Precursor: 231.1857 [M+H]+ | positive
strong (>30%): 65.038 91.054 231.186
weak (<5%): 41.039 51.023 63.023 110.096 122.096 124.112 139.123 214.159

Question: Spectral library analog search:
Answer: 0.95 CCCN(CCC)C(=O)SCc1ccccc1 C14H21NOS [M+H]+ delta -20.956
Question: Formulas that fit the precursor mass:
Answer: C15H22N2 (+0.5 ppm), C12H23FN2O (-4.4 ppm)
Question: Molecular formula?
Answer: C15H22N2
Question: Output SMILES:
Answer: C1CNCC12CCN(Cc1ccccc1)CC2
Question: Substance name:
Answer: 8-benzyl-2,8-diazaspiro[4.5]decane
Question: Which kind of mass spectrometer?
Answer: Orbitrap ID-X, MSn scans merged into one pseudo-MS2
Question: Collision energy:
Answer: stepped or merged NCE 20/40/45/60
